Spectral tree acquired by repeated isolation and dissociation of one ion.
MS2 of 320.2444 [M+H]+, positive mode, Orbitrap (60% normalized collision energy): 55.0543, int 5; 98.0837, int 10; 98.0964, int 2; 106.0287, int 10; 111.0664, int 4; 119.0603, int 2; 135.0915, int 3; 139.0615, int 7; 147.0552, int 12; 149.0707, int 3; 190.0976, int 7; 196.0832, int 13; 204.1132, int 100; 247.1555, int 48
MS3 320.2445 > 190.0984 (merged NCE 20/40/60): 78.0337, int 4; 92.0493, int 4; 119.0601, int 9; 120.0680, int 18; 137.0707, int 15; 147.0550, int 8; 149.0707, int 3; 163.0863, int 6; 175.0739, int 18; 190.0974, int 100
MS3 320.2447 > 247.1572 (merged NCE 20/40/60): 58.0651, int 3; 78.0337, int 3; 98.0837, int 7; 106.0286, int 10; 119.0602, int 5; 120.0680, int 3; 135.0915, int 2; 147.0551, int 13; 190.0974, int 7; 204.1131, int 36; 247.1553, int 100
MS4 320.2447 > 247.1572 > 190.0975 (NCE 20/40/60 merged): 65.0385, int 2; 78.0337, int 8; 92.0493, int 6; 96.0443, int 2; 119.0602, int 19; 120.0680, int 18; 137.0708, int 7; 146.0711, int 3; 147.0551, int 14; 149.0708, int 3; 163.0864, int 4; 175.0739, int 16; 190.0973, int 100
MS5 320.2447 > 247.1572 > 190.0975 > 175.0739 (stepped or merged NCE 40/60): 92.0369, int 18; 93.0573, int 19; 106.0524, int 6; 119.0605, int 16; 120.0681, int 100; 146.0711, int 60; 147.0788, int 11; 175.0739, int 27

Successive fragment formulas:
C17H30N5O+ -(C7H18N2)-> C10H12N3O+
C17H30N5O+ -(C4H11N)-> C13H19N4O+ -(C3H7N)-> C10H12N3O+ -(CH3)-> C9H9N3O+
{"formula": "C17H29N5O", "name": "N-[2-(diethylamino)ethyl]-6-(4-methyl-1-piperazinyl)nicotinamide", "smiles": "CCN(CC)CCNC(=O)c1ccc(N2CCN(C)CC2)nc1"}
